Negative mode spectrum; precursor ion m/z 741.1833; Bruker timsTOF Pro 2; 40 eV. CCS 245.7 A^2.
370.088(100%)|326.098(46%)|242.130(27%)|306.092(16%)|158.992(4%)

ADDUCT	[2M-H]-
NEUTRAL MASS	371.0951
FORMULA	C15H18FN3O5S
FRAGMENTS	370.088 C15H17FN3O5S-, 326.098 C14H17FN3O3S-, 158.992 C6H4FO2S-
SMILES	COCCn1nc(C)c(NS(=O)(=O)c2ccc(C(=O)O)cc2F)c1C
